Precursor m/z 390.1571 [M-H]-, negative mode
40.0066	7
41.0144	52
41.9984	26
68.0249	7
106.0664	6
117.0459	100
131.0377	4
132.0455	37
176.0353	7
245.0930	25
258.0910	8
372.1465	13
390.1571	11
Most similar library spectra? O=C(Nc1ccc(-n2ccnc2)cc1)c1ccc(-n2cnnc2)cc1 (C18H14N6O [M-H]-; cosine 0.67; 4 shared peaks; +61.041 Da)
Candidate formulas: C21H21N5O3 (-0.2 ppm), C12H23FN9O3P (-0.4 ppm), C12H31FN5O2PS2 (+0.8 ppm), C14H31Cl2N3O5 (+0.8 ppm), C20H26ClN3O3 (-4.8 ppm); 50 CHNOPSFCl formulas within 5 ppm
MolecularFormula: C21H21N5O3
Annotated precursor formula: C21H20N5O3-
For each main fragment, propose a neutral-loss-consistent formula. 132.0455 C8H6NO-, 117.0459 C7H5N2-, 41.9984 CNO-
Structure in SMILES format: Cc1c(NC(=O)c2ccc(-n3cnnc3)cc2)cccc1C(=O)N1CCOCC1
Instrument: Orbitrap ID-X, MSn scans merged into one pseudo-MS2
Energy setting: merged NCE 20/40/45/60
